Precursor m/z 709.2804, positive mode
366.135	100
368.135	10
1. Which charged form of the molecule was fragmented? [2M+Na]+
2. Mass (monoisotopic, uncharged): 343.1453
3. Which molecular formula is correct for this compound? C16H25NO5S
4. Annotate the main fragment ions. 366.135 C16H25NNaO5S+
5. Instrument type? Bruker timsTOF Pro 2
6. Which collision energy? 40 eV
7. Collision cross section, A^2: 279.9
